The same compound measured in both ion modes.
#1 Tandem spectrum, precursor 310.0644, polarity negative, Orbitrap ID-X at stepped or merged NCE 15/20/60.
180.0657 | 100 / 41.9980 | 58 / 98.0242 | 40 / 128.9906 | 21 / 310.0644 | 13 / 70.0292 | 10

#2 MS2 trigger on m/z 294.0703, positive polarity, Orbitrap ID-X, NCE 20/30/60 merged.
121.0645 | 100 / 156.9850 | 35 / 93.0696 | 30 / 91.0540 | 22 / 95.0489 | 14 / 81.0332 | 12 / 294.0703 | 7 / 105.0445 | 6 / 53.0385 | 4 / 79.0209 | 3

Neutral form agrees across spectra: 311.0717 from 310.0644 as [M-H]-; 311.0736 from 294.0703 as [M+H-H2O]+.
- Determine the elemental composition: C15H15ClFNO3
- Top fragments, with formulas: from the [M+H-H2O]+ precursor, 156.9850 C7H3ClFO+, 121.0645 C8H9O+, 95.0489 C6H7O+, 93.0696 C7H9+, 91.0540 C7H7+
- Annotation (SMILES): CC(O)(CNC(=O)c1c(F)cccc1Cl)Cc1ccco1
